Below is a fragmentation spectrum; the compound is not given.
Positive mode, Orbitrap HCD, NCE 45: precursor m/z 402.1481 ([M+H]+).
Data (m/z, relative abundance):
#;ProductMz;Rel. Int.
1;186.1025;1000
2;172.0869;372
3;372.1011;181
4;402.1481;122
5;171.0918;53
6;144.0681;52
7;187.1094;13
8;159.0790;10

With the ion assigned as [M+H]+, the free molecule has mass 402.1481 - 1.0073 = 401.1408.
Taking C20H23N3O4S from the 70 candidates at 5 ppm (-0.3 ppm error, RDBE 11).
The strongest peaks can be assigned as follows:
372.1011 C18H18N3O4S+, loss of C2H6
186.1025 C11H12N3+, loss of C9H12O4S
172.0869 C10H10N3+, loss of C10H14O4S
171.0918 C11H11N2+, loss of C9H13NO4S
144.0681 C9H8N2+, loss of C11H16NO4S
These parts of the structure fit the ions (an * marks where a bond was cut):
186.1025 *NC(C)c1ccc(-n2ccnc2)cc1
172.0869 *NC(*)c1ccc(-n2ccnc2)cc1
171.0918 *C(C)c1ccc(-n2ccnc2)cc1
144.0681 *c1ccc(-n2ccnc2)cc1
It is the C20H23N3O4S compound drawn as COc1cc(S(=O)(=O)NC(C)c2ccc(-n3ccnc3)cc2)c(OC)cc1C.
Spatial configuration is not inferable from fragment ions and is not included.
